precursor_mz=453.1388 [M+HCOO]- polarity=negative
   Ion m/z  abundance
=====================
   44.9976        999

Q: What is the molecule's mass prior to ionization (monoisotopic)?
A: 408.1398
Q: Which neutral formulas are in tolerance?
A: C22H18F2N4O2 (+2.0 ppm), C18H26F2O6S (-3.0 ppm), C27H21ClN2 (+3.1 ppm); 88 CHNOPSFCl formulas within 5 ppm
Q: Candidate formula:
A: C22H18F2N4O2
Q: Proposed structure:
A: CN(Cc1cccc2ccccc12)C(=O)c1ncn(-c2ccc(OC(F)F)cc2)n1
Q: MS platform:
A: Orbitrap ID-X
Q: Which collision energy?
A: stepped or merged NCE 15/20/60
